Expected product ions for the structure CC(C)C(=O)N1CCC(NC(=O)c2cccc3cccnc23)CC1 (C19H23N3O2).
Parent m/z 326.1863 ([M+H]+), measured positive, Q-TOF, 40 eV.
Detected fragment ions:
# MID-SIZE PEAKS [5-30%]
128.0498; 84.0810
# BIG PEAKS [30-100%]
156.0449
CCS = 176.6
